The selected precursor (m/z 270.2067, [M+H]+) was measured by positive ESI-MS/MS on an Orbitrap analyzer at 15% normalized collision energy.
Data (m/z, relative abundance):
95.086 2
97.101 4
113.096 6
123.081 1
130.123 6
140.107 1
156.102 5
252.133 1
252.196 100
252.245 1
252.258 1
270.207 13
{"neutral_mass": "269.1991", "formula": "C15H27NO3", "fragments": "252.196 C15H26NO2+, 156.102 C8H14NO2+, 130.123 C7H16NO+, 113.096 C7H13O+, 97.101 C7H13+", "smiles": "C1(O)(CC(=O)NC(C)C2CCOCC2)CCCCC1"}
